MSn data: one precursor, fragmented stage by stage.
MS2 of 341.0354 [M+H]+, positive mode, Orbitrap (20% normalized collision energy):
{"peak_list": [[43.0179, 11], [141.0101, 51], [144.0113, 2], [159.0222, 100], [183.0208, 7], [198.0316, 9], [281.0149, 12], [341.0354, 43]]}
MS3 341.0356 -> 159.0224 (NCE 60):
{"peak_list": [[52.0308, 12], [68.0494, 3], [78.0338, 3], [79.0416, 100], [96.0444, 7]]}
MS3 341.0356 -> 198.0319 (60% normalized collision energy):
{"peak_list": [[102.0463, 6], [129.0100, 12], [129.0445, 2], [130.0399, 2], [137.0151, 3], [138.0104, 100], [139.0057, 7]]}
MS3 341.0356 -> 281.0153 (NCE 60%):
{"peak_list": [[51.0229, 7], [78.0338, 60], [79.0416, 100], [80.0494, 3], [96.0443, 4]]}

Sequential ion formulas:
C14H14ClN2O4S+ -(C9H7ClO2)-> C5H7N2O2S+
C14H14ClN2O4S+ -(C5H5NO2S)-> C9H9ClNO2+
C14H14ClN2O4S+ -(C2H4O2)-> C12H10ClN2O2S+
{"formula": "C14H13ClN2O4S", "smiles": "O=C(O)CC(NS(=O)(=O)c1cccnc1)c1cccc(Cl)c1"}
